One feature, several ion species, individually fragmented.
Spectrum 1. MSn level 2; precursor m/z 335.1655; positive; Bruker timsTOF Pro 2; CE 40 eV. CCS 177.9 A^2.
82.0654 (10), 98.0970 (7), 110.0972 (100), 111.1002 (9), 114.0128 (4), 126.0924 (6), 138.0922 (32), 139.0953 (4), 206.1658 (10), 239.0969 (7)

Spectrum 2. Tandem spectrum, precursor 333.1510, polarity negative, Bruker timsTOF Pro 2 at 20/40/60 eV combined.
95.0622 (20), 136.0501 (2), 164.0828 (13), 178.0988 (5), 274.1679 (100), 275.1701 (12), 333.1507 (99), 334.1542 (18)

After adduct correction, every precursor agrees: 334.1582 from 335.1655 as [M+H]+; 334.1583 from 333.1510 as [M-H]-.
1. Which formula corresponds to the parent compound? C15H22N6OS
2. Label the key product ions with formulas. from the [M-H]- precursor, 178.0988 C9H12N3O-; 95.0622 C5H7N2-
3. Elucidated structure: C1CCC(Cn2nc(C)cc2C)N(CC(=O)Nc2nncs2)C1
4. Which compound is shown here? 2-{2-[(3,5-dimethyl-1H-pyrazol-1-yl)methyl]piperidin-1-yl}-N-(1,3,4-thiadiazol-2-yl)acetamide
